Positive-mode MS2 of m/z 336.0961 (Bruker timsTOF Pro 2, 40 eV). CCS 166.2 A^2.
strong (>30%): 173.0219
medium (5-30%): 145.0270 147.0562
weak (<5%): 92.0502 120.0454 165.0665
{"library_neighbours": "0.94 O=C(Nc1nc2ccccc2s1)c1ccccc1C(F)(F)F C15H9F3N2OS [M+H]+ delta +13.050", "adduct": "[M+H]+", "formula": "C16H12F3N3O2", "fragments": "173.0219 C8H4F3O+; 145.0270 C7H4F3+", "name": "N-{5,6-dimethylfuro[2,3-d]pyrimidin-4-yl}-2-(trifluoromethyl)benzamide", "smiles": "Cc1oc2ncnc(NC(=O)c3ccccc3C(F)(F)F)c2c1C"}
